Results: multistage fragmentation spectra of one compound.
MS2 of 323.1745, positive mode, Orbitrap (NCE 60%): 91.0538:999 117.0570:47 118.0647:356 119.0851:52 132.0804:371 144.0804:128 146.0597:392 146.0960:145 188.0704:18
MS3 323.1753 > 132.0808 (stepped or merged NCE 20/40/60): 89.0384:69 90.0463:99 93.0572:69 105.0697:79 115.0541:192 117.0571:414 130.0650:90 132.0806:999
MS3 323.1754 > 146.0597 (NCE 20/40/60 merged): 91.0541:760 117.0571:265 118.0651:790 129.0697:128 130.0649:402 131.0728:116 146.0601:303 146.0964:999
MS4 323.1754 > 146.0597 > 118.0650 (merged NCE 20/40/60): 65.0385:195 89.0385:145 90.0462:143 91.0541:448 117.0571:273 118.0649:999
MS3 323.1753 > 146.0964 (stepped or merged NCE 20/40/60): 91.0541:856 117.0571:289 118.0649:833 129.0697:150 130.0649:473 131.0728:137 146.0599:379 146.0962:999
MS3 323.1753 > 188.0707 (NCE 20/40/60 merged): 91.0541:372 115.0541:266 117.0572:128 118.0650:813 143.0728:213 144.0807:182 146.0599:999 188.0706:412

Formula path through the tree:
C20H23N2O2+ -(C11H13NO2)-> C9H10N+
C20H23N2O2+ -(C11H15NO)-> C9H8NO+ -(CO)-> C8H8N+
C20H23N2O2+ -(C10H11NO2)-> C10H12N+
C20H23N2O2+ -(C9H13N)-> C11H10NO2+
PRECURSOR_TYPE: [M+H]+. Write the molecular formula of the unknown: C20H22N2O2. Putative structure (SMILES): c1cccc(C(C)CNC(Cc2c[nH]c3ccccc23)C(=O)O)c1. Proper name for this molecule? N-(2-phenylpropyl)tryptophan.
